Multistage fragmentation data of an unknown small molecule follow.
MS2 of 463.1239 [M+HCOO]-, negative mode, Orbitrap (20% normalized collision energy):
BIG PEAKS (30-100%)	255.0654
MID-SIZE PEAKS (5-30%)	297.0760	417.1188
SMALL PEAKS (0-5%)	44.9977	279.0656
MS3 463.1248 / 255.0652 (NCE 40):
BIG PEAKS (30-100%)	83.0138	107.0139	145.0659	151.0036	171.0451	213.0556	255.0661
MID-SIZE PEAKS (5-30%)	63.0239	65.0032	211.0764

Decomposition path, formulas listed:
C22H23O11-, minus C7H12O7 gives C15H11O4-
{"formula": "C21H22O9", "smiles": "O=C1CC(c2ccccc2)Oc2cc(OC3OC(CO)C(O)C(O)C3O)cc(O)c21", "name": "Pinocembrin-7-O-D-glucoside"}
